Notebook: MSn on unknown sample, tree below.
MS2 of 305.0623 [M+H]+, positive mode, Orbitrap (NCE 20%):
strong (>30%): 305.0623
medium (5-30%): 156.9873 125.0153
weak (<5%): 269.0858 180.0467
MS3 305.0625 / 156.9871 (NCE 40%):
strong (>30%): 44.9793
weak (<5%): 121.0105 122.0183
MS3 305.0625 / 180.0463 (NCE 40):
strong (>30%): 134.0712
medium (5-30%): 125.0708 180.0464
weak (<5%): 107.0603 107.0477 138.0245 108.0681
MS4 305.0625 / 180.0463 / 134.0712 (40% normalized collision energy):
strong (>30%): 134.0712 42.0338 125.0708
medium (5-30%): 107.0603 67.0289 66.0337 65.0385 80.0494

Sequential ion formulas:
C14H14ClN4S+, minus C7H8N4 gives C7H6ClS+
C14H14ClN4S+, minus C7H6Cl gives C7H8N4S+, minus NS gives C7H8N3+
formula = C14H13ClN4S
smiles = Cc1cc(C)n2c(SCc3ccccc3Cl)nnc2n1
